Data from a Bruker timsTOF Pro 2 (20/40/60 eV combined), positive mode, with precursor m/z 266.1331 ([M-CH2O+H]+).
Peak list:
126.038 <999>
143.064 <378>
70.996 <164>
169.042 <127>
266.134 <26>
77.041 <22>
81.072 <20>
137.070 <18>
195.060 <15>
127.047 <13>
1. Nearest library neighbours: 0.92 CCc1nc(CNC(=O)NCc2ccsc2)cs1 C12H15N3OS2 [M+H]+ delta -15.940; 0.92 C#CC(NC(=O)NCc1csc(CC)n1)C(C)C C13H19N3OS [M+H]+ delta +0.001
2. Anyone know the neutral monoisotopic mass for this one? 295.1354
3. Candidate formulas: C12H26NO3PS (-2.4 ppm), C14H21N3O2S (+3.2 ppm), C6H17F4N7O2 (-5.4 ppm); 23 CHNOPSFCl formulas within 10 ppm
4. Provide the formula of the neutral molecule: C14H21N3O2S
5. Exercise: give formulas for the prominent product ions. 169.042 C7H9N2OS+, 126.038 C6H8NS+
6. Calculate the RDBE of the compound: 6
7. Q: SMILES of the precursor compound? O1CCC(NC(=O)Nc2nc3c(s2)CCC3(C)C)C1C
